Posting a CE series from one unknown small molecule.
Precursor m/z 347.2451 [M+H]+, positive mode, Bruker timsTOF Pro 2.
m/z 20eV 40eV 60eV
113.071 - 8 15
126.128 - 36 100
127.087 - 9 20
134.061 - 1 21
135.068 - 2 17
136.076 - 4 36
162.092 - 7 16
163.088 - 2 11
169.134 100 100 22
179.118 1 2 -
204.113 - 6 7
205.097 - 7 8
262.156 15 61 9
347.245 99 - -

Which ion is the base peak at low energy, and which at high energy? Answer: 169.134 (C9H17N2O+) and 126.128 (C8H16N+), respectively.
- Which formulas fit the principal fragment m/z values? 262.156 C14H20N3O2+, 169.134 C9H17N2O+, 163.088 C9H11N2O+, 162.092 C10H12NO+, 136.076 C8H10NO+, 134.061 C8H8NO+, 127.087 C6H11N2O+, 126.128 C8H16N+
- Candidate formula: C19H30N4O2
- Enter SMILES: c1(N2CCN(C(=O)NC(C)CN3CCCCC3)CC2)cccc(O)c1
